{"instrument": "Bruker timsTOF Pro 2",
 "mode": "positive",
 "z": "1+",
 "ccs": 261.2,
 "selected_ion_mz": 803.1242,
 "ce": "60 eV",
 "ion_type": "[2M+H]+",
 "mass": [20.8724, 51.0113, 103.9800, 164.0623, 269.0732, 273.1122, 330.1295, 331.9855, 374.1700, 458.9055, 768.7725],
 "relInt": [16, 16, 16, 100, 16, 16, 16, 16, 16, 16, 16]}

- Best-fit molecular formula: C15H11F4N5O2S
- Moieties: aniline nitrogen; sulfonamide; benzene ring; trifluoromethyl; aryl fluoride
- In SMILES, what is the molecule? Cc1nnnn1-c1ccc(F)c(NS(=O)(=O)c2ccccc2C(F)(F)F)c1
